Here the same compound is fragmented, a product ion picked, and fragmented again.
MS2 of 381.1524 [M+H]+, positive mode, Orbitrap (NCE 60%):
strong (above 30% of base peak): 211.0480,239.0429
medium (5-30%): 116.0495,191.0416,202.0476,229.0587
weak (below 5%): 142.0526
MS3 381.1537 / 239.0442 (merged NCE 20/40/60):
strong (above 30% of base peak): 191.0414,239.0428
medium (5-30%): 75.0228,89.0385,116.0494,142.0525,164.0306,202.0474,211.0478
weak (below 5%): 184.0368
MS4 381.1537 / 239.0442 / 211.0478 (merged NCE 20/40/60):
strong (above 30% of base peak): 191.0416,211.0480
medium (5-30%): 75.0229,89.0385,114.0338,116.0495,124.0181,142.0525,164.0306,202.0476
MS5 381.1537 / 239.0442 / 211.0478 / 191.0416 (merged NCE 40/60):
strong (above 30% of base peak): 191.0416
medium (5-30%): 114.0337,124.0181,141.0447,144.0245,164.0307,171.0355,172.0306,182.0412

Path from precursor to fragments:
C18H20F3N4O2+, minus C7H14N2O gives C11H6F3N2O+, minus CO gives C10H6F3N2+, minus FH gives C10H5F2N2+
Formula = C18H19F3N4O2
Smiles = CNC(=O)C1(NC(=O)c2cccc(-n3nccc3C(F)(F)F)c2)CCCC1
